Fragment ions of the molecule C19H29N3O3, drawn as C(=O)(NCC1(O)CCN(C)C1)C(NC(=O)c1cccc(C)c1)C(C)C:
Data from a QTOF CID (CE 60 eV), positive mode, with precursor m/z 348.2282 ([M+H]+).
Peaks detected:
**Tall (over 30%)** 119.0499 [C8H7O+],91.0549 [C7H7+],96.0813 [C6H10N+]
**Medium (5 to 30%)** 84.0808 [C5H10N+],81.0574 [C5H7N+]
**Short (up to 5%)** 80.0492 [C5H6N+],65.0391 [C5H5+]
CCS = 186.1
